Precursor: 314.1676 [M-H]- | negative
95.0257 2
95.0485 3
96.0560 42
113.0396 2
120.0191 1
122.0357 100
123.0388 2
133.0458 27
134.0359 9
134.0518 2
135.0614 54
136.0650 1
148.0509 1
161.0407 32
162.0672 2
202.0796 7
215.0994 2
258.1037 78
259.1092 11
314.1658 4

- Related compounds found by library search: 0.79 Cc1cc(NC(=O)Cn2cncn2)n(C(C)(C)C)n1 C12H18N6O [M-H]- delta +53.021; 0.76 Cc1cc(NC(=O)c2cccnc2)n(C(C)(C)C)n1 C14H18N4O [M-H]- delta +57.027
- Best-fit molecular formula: C18H22FN3O
- Main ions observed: 161.0407 C10H6FO-, 135.0614 C9H8F-, 134.0359 C6H4N3O-, 133.0458 C9H6F-, 122.0357 C5H4N3O-, 96.0560 C4H6N3-
- Rings/DBs: 9
- Which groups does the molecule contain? amide; benzene ring; pyrazole; aryl fluoride
- 2D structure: Cc1cc(NC(=O)C2CC2c2ccc(F)cc2)n(C(C)(C)C)n1
- Which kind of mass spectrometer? Bruker timsTOF Pro 2
- Collision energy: 40 eV
- Collision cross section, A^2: 196.1
